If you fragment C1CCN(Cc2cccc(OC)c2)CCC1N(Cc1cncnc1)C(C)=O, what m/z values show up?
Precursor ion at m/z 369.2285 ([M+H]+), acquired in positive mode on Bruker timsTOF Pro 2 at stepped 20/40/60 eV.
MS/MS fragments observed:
# > 30 %
121.065 [C8H9O+]	218.155 [C14H20NO+]	369.229 [C21H29N4O2+]
# 5–30 %
77.039 [C6H5+]	91.054 [C7H7+]
# ≤ 5 %
78.046 [C6H6+]	96.081 [C6H10N+]	106.042 [C5H4N3+]
CCS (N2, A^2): 191.1
